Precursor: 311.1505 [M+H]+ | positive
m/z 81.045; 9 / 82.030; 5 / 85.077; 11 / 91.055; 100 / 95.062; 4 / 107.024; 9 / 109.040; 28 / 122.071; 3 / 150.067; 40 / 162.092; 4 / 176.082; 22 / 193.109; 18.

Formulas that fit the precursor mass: C17H18N4O2 (+0.8 ppm), C9H19F5N4O2 (+1.3 ppm), C14H27FO2S2 (-1.4 ppm), C10H18N10S (-1.4 ppm), C16H23ClN2O2 (-5.1 ppm); 31 CHNOPSFCl formulas within 10 ppm
State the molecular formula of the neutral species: C17H18N4O2
Hallmark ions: 91.055 = benzyl/tropylium
Elucidated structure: O=C(Cc1ccccc1)N1CCN(C(=O)c2ccnnc2)CC1
Instrument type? Bruker timsTOF Pro 2
CE: 40 eV
CCS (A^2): 165.0
